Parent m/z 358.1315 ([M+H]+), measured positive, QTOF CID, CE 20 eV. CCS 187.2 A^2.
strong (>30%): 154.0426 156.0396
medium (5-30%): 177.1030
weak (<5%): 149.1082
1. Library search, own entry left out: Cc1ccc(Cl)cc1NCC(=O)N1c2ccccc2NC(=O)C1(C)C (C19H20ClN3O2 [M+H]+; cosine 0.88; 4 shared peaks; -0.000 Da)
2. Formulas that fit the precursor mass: C19H20ClN3O2 (-0.5 ppm), C14H21Cl2N7 (+1.9 ppm), C12H25ClFN5S2 (+5.1 ppm), C13H22ClF2N3O4 (-6.9 ppm), C14H26Cl2FN3S (+9.4 ppm); 72 CHNOPSFCl formulas within 10 ppm
3. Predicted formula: C19H20ClN3O2
4. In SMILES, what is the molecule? Cc1cc(Cl)ccc1NCC(=O)N1c2ccccc2NC(=O)C1(C)C
